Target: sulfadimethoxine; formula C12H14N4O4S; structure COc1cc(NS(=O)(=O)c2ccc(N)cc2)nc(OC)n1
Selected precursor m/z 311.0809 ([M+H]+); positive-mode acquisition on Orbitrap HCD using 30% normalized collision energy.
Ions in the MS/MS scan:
Dominant [>30%] at m/z 108.0440	156.0108	156.0762	311.0805.
Intermediate [5-30%] at m/z 92.0491	155.0684	218.0226	245.1027.
Minor [<5%] at m/z 132.0804	154.0607	230.0795.
